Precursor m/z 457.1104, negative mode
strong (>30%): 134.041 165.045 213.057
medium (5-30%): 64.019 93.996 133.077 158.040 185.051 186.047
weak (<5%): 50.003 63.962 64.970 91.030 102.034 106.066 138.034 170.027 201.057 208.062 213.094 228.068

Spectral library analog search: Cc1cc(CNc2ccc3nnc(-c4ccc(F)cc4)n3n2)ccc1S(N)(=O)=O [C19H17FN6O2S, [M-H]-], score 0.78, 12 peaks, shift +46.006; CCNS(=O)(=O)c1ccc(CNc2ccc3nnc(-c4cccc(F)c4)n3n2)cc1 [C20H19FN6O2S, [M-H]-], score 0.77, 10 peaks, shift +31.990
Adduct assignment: [M+HCOO]-
Top-ranked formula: C19H17FN6O2S
Functional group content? sulfonamide; benzene ring; aryl fluoride
Identify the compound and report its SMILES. c1(-c2ccccc2F)nnc2ccc(NCc3ccc(S(=O)(=O)NC)cc3)nn12
Which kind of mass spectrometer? Orbitrap ID-X
Energy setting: 60% (normalized)
